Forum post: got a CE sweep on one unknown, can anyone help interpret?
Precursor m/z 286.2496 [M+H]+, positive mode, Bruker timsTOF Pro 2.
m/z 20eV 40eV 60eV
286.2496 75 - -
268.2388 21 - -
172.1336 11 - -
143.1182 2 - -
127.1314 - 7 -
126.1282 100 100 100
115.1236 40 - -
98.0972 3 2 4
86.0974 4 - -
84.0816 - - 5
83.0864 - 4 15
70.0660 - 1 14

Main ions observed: 268.2388 C15H30N3O+, 172.1336 C9H18NO2+, 126.1282 C8H16N+, 115.1236 C6H15N2+, 83.0864 C6H11+, 70.0660 C4H8N+
Formula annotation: C15H31N3O2
Please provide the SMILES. CC1CCC(C)N1C(C)C(=O)NCC(C)(O)CN(C)C
